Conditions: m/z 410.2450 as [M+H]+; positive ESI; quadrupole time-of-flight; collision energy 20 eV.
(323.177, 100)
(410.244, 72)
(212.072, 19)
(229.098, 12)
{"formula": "C24H31N3O3", "neutral_losses": "C4H9NO (morpholine) to 323.177", "smiles": "COc1ccc(C(=O)NC(C)C2(N3CCOCC3)CCCC2)cc1-c1ccccn1"}
